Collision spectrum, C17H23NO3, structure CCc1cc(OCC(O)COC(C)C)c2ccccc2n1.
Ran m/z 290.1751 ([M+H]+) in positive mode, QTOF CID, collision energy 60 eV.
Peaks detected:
120.0453 : 4.4; 130.0663 : 11.8; 146.0616 : 2.7; 158.0610 : 7.1; 159.0689 : 100.0; 174.0924 : 25.4
